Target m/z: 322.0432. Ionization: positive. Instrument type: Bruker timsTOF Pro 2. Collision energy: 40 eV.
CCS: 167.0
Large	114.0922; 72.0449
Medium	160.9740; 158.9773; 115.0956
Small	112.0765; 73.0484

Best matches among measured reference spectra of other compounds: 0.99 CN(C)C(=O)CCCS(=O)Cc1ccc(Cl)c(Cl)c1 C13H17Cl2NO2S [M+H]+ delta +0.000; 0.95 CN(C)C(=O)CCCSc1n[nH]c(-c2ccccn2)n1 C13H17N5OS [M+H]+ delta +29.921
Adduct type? [M+H]+
Candidate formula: C13H17Cl2NO2S
Annotate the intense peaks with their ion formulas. 158.9773 C7H5Cl2+, 114.0922 C6H12NO+, 72.0449 C3H6NO+
Anyone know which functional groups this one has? amide, benzene ring, aryl chloride
In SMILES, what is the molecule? CN(C)C(=O)CCCS(=O)Cc1cc(Cl)ccc1Cl
